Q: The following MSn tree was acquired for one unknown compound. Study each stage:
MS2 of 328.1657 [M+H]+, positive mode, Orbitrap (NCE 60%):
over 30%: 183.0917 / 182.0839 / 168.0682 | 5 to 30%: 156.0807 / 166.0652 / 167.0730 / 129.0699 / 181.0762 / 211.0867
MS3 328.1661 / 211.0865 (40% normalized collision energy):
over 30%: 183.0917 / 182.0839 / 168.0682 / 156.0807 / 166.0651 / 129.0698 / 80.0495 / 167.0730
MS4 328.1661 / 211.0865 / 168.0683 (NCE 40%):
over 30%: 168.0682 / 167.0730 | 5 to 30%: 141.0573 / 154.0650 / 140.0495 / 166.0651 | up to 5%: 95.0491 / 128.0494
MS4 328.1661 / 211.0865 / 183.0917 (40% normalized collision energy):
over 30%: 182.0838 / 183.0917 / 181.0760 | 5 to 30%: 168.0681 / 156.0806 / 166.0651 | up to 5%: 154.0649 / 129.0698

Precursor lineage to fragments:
C18H22N3O3+, minus C5H11NO2 gives C13H11N2O+, minus C2H3O gives C11H8N2+
C18H22N3O3+, minus C5H11NO2 gives C13H11N2O+, minus CO gives C12H11N2+
{"formula": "C18H21N3O3", "smiles": "O=C(NCC1COCCO1)c1cnn(-c2ccccc2)c1C1CC1"}
